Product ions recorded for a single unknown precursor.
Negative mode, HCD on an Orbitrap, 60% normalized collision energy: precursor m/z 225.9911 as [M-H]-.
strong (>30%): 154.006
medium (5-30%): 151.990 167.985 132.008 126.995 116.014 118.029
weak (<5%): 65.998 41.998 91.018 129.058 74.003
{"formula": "C9H6ClNO4", "smiles": "o1c(=O)n(CC(=O)O)c2cc(Cl)ccc12"}
